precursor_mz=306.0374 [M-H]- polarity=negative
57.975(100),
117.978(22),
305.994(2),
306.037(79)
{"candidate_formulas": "C13H13N3O2S2 (-0.8 ppm), C8H13F4N3OS2 (+3.5 ppm), C15H14ClNO2S (+4.2 ppm); 37 CHNOPSFCl formulas within 5 ppm", "formula": "C13H13N3O2S2", "fragments": "117.978 C3H4NS2-; 57.975 CNS-", "rdbe": "9", "groups": "thioether, benzene ring, pyrimidine", "smiles": "O=c1[nH]c2ccccc2c(=O)n1CCSC1=NCCS1", "instrument": "Orbitrap ID-X", "collision_energy": "NCE 20%"}
